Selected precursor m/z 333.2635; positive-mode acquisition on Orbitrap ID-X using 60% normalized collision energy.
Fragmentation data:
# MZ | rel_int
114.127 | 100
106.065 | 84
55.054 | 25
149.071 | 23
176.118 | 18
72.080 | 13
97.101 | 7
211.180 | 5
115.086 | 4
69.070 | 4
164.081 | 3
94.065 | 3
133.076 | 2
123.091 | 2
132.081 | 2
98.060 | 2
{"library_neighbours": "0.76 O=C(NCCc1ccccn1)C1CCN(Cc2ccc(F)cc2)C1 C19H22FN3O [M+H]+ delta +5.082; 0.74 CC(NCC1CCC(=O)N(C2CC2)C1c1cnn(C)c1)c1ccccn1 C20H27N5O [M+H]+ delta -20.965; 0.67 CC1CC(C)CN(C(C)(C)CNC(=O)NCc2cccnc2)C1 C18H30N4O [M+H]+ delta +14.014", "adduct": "[M+H]+", "candidate_formulas": "C18H36O5 (-0.2 ppm), C12H29FN10 (+0.5 ppm), C19H40S2 (-2.8 ppm), C19H32N4O (-4.2 ppm); 5 CHNOPSFCl formulas within 5 ppm", "formula": "C19H32N4O", "smiles": "CC1CC(C)CN(C(C)(C)CNC(=O)NCCc2ccccn2)C1"}
